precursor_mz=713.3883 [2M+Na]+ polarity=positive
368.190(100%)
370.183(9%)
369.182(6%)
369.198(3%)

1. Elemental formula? C18H27N5S
2. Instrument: Bruker timsTOF Pro 2
3. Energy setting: 60 eV
4. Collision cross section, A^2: 286.1
